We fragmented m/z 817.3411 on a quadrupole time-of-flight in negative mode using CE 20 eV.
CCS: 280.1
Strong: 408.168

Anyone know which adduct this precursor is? [2M-H]-
Determine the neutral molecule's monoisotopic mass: 409.1750
Elemental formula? C21H23N5O4
Which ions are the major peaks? 408.168 C21H22N5O4-
